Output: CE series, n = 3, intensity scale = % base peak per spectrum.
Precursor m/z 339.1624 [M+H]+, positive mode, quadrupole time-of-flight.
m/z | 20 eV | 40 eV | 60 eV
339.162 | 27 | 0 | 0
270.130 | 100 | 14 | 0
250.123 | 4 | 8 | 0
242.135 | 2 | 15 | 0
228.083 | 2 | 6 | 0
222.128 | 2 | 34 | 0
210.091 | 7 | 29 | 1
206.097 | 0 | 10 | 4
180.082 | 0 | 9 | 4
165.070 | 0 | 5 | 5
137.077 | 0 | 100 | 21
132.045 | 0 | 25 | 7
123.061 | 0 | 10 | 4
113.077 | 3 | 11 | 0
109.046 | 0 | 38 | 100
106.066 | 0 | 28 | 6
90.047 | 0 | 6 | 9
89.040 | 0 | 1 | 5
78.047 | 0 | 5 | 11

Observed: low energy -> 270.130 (C17H17FNO+) base peak; high energy -> 109.046 (C7H6F+) base peak.
fragments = 270.130 C17H17FNO+; 242.135 C16H17FN+; 222.128 C16H16N+; 137.077 C9H10F+; 132.045 C8H6NO+; 109.046 C7H6F+
formula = C19H19FN4O
smiles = CC(C)(C(=O)Nc1cccc(Cn2cncn2)c1)c1ccccc1F
